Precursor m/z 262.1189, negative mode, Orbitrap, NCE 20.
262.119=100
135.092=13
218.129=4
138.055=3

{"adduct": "[M-H]-", "neutral_mass": "263.1270", "candidate_formulas": "C11H19F2N3S (-2.3 ppm), C13H17N3O3 (-3.1 ppm), C13H20ClF2N (+3.6 ppm); 6 CHNOPSFCl formulas within 5 ppm", "formula": "C13H17N3O3", "fragments": "218.129 C12H16N3O-, 138.055 C7H8NO2-, 135.092 C8H11N2-", "neutral_losses": "CO2 (carbon dioxide) to 218.129", "smiles": "Cc1c(C2C(C(=O)O)CC(=O)N2C2CC2)cnn1C"}
